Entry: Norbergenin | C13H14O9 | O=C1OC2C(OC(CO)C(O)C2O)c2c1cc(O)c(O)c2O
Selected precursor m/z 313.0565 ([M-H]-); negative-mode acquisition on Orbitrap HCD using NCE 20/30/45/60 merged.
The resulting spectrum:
strong (>30%): 193.014 [C9H5O5-] 313.056 [C13H13O9-]
medium (5-30%): 123.045 [C7H7O2-] 137.025 [C7H5O3-] 149.025 [C8H5O3-] 151.040 [C8H7O3-] 165.020 [C8H5O4-] 207.030 [C10H7O5-] 235.025 [C11H7O6-]
weak (<5%): 121.030 [C7H5O2-] 145.030 [C9H5O2-] 192.007 [C9H4O5-]
